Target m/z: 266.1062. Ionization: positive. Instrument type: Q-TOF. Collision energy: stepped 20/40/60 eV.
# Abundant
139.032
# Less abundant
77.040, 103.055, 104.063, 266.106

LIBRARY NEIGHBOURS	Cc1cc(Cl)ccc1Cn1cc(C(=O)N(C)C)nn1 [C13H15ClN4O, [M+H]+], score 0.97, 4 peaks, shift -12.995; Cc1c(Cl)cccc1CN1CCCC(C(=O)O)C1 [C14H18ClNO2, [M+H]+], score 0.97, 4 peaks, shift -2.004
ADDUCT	[M+H]+
FORMULA	C13H16ClN3O
FRAGMENTS	139.032 C8H8Cl+, 103.055 C8H7+, 77.040 C6H5+
RDBE	7
SMILES	Cc1ccc(Cl)cc1CNc1nnc(C(C)C)o1
NAME	N-[(5-chloro-2-methylphenyl)methyl]-5-(propan-2-yl)-1,3,4-oxadiazol-2-amine
